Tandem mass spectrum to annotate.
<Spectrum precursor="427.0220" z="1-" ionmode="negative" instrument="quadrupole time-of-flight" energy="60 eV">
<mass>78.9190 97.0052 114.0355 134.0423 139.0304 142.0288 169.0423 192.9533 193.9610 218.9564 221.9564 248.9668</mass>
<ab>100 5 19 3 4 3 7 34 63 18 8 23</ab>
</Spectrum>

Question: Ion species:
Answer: [M-H]-
Question: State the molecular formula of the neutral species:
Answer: C19H14BrFN4O2
Question: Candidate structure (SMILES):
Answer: n1c(Cc2ccccc2F)noc1CNC(=O)c1cc2cc(Br)ccc2[nH]1
